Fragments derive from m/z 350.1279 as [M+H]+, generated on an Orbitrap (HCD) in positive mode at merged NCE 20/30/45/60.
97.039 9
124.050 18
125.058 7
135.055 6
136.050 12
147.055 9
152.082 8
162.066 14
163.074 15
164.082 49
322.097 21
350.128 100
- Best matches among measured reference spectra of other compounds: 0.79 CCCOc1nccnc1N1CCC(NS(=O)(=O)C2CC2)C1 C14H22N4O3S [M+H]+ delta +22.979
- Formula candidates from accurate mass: C11H24FNO8S (-0.1 ppm), C15H19N5O3S (-0.7 ppm), C15H17ClFN7 (-3.4 ppm), C15H22ClF2N3S (+4.4 ppm); 39 CHNOPSFCl formulas within 5 ppm
- From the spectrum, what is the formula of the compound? C15H19N5O3S
- Precursor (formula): C15H20N5O3S+
- Which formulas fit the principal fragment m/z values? 322.097 C13H16N5O3S+; 164.082 C8H10N3O+; 163.074 C8H9N3O+; 162.066 C8H8N3O+; 147.055 C8H7N2O+; 136.050 C6H6N3O+; 124.050 C5H6N3O+; 97.039 C4H5N2O+
- Which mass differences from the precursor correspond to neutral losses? C2H4 (ethylene) to 322.097
- Please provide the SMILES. CCOc1nccnc1N1CCC(NS(=O)(=O)c2cccnc2)C1
- Compound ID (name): N-[1-(3-ETHOXYPYRAZIN-2-YL)PYRROLIDIN-3-YL]PYRIDINE-3-SULFONAMIDE
